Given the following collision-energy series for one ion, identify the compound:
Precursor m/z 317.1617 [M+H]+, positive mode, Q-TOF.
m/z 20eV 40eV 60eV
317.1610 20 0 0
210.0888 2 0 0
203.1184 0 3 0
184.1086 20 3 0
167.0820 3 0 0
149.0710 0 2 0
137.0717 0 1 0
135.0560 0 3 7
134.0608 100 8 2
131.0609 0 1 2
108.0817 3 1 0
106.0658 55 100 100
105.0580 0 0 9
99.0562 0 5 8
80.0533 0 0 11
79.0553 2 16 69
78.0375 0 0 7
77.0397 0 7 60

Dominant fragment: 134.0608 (C8H8NO+) at low energy, 106.0658 (C7H8N+) at high energy.
Fragments: 184.1086 C8H14N3O2+; 134.0608 C8H8NO+; 106.0658 C7H8N+; 77.0397 C6H5+
Formula: C16H20N4O3
Smiles: O=C(NC1COCC1Oc1cnn(C)c1)c1[nH]ccc1C1CC1
